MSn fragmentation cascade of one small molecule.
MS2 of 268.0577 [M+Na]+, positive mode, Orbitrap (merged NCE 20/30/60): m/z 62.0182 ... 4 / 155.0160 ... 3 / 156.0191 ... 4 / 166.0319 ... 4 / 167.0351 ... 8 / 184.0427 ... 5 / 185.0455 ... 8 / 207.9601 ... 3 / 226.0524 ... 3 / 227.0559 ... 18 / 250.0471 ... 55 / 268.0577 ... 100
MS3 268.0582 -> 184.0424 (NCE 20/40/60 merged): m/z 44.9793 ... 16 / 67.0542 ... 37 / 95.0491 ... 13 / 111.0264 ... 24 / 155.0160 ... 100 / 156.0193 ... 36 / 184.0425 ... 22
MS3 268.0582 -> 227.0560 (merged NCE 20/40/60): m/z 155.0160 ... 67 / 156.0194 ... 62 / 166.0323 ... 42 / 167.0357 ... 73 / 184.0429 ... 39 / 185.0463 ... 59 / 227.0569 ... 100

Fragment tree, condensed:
C13H11NNaO4+ -(C2HO)-> C11H10NNaO3+
Neutral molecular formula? C13H11NO4
Structure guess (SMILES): COc1ccccc1-c1ccc(C(=O)O)c(=O)[nH]1
